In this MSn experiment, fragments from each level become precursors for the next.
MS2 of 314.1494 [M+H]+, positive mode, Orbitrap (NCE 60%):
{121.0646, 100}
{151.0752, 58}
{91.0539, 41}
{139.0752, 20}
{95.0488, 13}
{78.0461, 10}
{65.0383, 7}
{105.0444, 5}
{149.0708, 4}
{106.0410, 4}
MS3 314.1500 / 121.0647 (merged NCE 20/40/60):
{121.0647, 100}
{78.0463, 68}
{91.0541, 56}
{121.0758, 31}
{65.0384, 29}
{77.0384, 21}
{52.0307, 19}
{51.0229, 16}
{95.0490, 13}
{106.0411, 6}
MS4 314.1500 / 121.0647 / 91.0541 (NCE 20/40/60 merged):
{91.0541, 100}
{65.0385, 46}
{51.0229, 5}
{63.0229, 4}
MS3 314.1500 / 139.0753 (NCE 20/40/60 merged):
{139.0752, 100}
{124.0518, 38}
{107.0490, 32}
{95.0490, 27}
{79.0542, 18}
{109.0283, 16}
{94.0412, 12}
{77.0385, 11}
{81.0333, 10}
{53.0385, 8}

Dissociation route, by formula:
C17H20N3O3+, minus C9H11N3O2 gives C8H9O+, minus CH2O gives C7H7+
C17H20N3O3+, minus C9H9N3O gives C8H11O2+
- Which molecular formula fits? C17H19N3O3
- Annotation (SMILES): COc1ccc(CNC(=O)c2cc(C3CC3)ncn2)c(OC)c1
